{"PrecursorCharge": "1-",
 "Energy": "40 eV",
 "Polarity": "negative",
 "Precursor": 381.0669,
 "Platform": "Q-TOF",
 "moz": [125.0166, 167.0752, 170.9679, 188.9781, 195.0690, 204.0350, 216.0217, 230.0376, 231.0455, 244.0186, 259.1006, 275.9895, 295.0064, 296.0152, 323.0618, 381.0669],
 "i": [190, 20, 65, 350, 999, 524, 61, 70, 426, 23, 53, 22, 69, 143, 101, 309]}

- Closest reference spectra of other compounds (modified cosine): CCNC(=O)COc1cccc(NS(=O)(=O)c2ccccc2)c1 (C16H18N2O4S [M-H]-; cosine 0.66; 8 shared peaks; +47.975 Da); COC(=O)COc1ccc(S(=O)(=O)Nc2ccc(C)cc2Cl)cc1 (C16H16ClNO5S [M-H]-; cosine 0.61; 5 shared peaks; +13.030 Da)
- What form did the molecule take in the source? [M-H]-
- What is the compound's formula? C17H19ClN2O4S
- Record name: 2-[3-(4-chloro-2-methylbenzenesulfonamido)phenoxy]-N-ethylacetamide
- Best-matching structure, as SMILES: CCNC(=O)COc1cccc(NS(=O)(=O)c2ccc(Cl)cc2C)c1
